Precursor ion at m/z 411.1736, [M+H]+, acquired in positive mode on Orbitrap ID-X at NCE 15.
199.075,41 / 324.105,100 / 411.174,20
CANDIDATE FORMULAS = C23H26N2O3S (-0.2 ppm), C20H24F2N2O5 (+2.4 ppm), C12H28F2N4O7S (+4.0 ppm); 74 CHNOPSFCl formulas within 5 ppm
FORMULA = C23H26N2O3S
PRECURSOR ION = C23H27N2O3S+
SMILES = CCOc1ccc2ccccc2c1C(=O)NCC(c1cccs1)N1CCOCC1
